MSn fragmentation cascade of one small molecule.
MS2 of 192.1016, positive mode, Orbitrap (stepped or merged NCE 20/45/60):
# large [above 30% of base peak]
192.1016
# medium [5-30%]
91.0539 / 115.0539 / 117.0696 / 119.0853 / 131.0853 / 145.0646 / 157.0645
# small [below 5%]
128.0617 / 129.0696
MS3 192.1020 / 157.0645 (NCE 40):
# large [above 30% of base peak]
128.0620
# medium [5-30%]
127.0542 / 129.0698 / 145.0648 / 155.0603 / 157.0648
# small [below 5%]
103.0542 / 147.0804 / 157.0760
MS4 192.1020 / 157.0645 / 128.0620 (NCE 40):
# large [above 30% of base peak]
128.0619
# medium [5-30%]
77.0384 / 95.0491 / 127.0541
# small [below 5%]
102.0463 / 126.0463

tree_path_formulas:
C11H14NO2+, minus H5NO gives C11H9O+, minus CHO gives C10H8+
Adduct	[M+H]+
Formula	C11H13NO2
Smiles	O=C(O)c1ccc2c(c1)CCNCC2
